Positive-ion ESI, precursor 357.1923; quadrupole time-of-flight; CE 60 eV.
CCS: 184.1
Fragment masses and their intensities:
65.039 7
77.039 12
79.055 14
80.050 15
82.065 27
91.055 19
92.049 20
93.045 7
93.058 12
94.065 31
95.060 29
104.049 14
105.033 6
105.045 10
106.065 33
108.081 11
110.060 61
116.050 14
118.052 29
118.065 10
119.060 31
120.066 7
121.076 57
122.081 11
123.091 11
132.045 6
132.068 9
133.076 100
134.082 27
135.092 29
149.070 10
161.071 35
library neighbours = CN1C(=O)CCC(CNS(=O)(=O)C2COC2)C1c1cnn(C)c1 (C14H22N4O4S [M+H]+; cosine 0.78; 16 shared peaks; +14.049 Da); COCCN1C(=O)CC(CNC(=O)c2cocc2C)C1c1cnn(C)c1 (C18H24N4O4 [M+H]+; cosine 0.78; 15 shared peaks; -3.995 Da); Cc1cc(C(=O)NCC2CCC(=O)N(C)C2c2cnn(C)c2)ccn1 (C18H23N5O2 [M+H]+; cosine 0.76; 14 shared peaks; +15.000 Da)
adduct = [M+H]+
candidate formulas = C19H24N4O3 (+0.5 ppm), C16H25FN4O4 (-2.7 ppm), C9H22F6N8 (-6.0 ppm), C15H28N6S2 (+9.4 ppm); 51 CHNOPSFCl formulas within 10 ppm
formula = C19H24N4O3
fragments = 133.076 C8H9N2+, 121.076 C7H9N2+, 110.060 C6H8NO+
name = N-{[(2R,3S)-1-methyl-2-(1-methyl-1H-pyrazol-4-yl)-5-oxopyrrolidin-3-yl]methyl}-2-(4-methylphenoxy)acetamide
smiles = c1c(C2C(CNC(=O)COc3ccc(C)cc3)CC(=O)N2C)cnn1C
